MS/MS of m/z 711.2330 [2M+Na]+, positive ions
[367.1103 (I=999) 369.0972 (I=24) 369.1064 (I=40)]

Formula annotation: C15H21FN2O4S
Instrument: Bruker timsTOF Pro 2
Collision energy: 40 eV
CCS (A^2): 254.3
